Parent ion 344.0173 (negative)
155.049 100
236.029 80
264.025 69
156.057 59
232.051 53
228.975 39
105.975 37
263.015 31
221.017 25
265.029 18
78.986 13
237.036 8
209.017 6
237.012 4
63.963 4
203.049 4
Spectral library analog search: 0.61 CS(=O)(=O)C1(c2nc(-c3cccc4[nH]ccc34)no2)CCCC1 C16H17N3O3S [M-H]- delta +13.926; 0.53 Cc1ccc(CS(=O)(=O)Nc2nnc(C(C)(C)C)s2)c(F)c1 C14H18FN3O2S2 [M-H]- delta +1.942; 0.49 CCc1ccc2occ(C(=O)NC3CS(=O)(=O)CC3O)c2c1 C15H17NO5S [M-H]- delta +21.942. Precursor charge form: [M-H]-. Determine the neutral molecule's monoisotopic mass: 345.0242. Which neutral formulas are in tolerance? C15H11N3O3S2 (+1.1 ppm), C10H18Cl2N3O2PS (+3.3 ppm), C9H13ClF5NO3S (+6.1 ppm); 113 CHNOPSFCl formulas within 10 ppm. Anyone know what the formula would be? C15H11N3O3S2. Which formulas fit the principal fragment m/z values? 264.025 C14H6N3OS-; 236.029 C13H6N3S-; 156.057 C9H6N3-. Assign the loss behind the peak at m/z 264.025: CH4O2S. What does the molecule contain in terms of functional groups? sulfone; benzene ring; indole; thiophene. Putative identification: 4-[5-(5-methanesulfonylthiophen-3-yl)-1,2,4-oxadiazol-3-yl]-1H-indole. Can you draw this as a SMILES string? CS(=O)(=O)c1cc(-c2nc(-c3cccc4[nH]ccc34)no2)cs1. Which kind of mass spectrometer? Bruker timsTOF Pro 2. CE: 40 eV. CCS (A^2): 167.8.
